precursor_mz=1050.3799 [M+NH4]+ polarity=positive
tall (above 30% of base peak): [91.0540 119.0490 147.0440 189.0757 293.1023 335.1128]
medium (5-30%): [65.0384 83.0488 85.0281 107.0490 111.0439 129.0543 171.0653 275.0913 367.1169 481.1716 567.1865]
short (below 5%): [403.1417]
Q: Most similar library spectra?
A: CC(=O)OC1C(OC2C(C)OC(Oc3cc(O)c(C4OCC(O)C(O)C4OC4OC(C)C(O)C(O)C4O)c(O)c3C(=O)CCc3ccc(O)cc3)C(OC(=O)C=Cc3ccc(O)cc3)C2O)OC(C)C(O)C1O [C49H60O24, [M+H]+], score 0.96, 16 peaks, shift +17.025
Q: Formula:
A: C49H60O24
Q: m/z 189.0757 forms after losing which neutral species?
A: C41H51NO19
Q: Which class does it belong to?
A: Carbohydrates and carbohydrate conjugates
Q: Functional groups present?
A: ester; ketone; phenol; alcohol; benzene ring
Q: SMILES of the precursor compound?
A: CC(=O)OC1C(C)OC(OC2C(C)OC(OC3C(C)OC(c4c(O)cc(OC5OC(CO)C(O)C5O)c(C(=O)CCc5ccc(O)cc5)c4O)C(O)C3O)C(O)C2OC(=O)C=Cc2ccc(O)cc2)C(O)C1O
Q: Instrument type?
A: Orbitrap ID-X
Q: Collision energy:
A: stepped or merged NCE 15/20/60
